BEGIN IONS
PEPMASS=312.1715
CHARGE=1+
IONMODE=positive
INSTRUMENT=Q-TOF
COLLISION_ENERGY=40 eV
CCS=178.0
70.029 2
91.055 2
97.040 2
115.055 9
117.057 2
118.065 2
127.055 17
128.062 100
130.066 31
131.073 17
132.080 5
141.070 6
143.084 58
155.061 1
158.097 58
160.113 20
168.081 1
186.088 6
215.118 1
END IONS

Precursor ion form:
[M+H]+
Formula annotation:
C18H21N3O2
Deduced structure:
CCc1noc(C)c1NC(=O)N1Cc2ccccc2C2(CC2)C1
